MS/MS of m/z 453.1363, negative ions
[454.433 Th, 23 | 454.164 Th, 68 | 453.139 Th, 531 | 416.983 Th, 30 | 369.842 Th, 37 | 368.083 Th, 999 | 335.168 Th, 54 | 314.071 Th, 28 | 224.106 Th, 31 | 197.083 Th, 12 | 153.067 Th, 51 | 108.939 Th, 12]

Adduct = [M-H]-
Neutral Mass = 454.1442
Candidate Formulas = C20H27ClN4O4S (-1.3 ppm), C19H16F2N10O2 (+2.2 ppm), C14H24F6N6S2 (+6.1 ppm); 299 CHNOPSFCl formulas within 10 ppm
Formula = C20H27ClN4O4S
Groups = amide, lactam, piperidine, thiophene, aryl chloride
Smiles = O=C(CCN1CCCC1=O)NCCNC(=O)C1CCCN(C(=O)c2cc(Cl)cs2)C1
Instrument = Bruker timsTOF Pro 2
Collision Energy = 20 eV
Ccs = 205.3
